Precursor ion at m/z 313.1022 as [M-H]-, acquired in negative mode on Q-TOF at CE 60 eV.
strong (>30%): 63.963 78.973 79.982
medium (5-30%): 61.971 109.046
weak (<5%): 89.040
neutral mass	314.1100
formula	C14H19FN2O3S
precursor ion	C14H18FN2O3S-
fragments	109.046 C7H6F-; 79.982 H2NO2S-; 78.973 HNO2S-; 63.963 O2S-; 61.971 NOS-
name	[1-(2-fluoro-5-methylbenzoyl)piperidin-3-yl]methanesulfonamide
smiles	Cc1ccc(F)c(C(=O)N2CCCC(CS(N)(=O)=O)C2)c1
